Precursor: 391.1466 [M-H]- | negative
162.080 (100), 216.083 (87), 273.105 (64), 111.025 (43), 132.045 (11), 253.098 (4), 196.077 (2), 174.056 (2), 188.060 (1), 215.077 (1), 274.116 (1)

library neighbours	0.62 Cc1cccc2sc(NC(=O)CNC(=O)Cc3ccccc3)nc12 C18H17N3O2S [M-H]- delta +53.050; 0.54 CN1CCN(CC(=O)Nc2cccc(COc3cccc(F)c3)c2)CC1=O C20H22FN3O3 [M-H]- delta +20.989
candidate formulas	C23H21FN2O3 (+0.7 ppm), C19H17FN8O (+7.5 ppm), C13H24F4N4O3S (+8.5 ppm), C16H28ClF3O5 (-9.8 ppm); 134 CHNOPSFCl formulas within 10 ppm
formula	C23H21FN2O3
fragments	273.105 C15H14FN2O2-; 253.098 C15H13N2O2-; 216.083 C13H11FNO-; 162.080 C9H10N2O-; 132.045 C8H6NO-; 111.025 C6H4FO-
smiles	O=C(Cc1ccccc1)NCC(=O)Nc1cccc(COc2cccc(F)c2)c1
name	N-[({3-[(3-fluorophenoxy)methyl]phenyl}carbamoyl)methyl]-2-phenylacetamide
instrument	Bruker timsTOF Pro 2
collision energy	40 eV
ccs	205.5
